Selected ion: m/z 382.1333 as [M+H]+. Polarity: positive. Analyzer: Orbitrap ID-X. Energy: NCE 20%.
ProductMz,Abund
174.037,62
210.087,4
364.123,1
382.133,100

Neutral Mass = 381.1259
Formula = C19H19N5O2S
Fragments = 174.037 C10H8NS+
Smiles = O=C(NCc1csc(-c2ccccc2)n1)c1ccc(N2CCOCC2)nn1
